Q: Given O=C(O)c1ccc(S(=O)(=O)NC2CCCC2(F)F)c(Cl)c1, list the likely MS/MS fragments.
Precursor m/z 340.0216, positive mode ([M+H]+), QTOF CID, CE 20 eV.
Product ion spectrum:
moz <- c(218.952, 154.990, 300.010, 102.072, 340.023, 182.996, 320.015, 235.979, 82.065, 99.000, 85.046)
ab <- c(100, 32, 28, 26, 25, 16, 7, 6, 6, 4, 2)
Collision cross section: 167.0
